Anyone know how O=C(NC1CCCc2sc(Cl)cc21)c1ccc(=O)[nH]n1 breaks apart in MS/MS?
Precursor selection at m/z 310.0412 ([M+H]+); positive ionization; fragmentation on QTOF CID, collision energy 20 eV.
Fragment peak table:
80.014: 3 = C4H2NO+; 97.040: 3 = C4H5N2O+; 123.019: 14 = C5H3N2O2+; 135.027: 11 = C8H7S+; 140.046: 100 = C5H6N3O2+; 171.003: 52 = C8H8ClS+; 310.041: 70 = C13H13ClN3O2S+
CCS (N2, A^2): 254.1
